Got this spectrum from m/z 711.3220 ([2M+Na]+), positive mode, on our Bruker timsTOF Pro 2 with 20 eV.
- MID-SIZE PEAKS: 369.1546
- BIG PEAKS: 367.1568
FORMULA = C18H24N4OS
